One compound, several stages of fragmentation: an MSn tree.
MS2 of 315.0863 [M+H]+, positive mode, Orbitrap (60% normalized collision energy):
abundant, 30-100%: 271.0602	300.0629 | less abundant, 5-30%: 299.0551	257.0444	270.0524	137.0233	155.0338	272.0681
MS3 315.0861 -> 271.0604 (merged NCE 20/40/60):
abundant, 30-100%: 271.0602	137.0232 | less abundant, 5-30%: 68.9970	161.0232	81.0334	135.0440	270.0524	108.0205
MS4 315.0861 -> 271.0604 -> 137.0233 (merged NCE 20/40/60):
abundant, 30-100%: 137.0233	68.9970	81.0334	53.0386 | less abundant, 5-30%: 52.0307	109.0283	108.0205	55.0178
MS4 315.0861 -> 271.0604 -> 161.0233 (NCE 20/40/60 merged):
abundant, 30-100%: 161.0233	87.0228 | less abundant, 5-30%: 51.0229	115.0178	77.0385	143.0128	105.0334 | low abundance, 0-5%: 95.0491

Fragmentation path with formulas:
C17H15O6+ -(C2H4O)-> C15H11O5+ -(C6H6O2)-> C9H5O3+
{"formula": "C17H14O6", "smiles": "O=c1cc(-c2ccc(O)c(O)c2)oc2cc(OC)cc(OC)c12", "name": "5,7-Dimethoxyluteolin"}
